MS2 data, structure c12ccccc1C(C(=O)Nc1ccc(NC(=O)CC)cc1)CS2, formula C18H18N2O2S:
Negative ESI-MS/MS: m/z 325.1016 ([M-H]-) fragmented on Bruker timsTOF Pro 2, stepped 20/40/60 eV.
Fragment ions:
m_z <- c(135.027, 189.067, 149.008, 325.103, 163.088)
i <- c(100, 21, 15, 13, 5)
label <- c("C8H7S-", "C10H9N2O2-", "C8H5OS-", "C18H17N2O2S-", "C9H11N2O-")
Collision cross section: 197.7
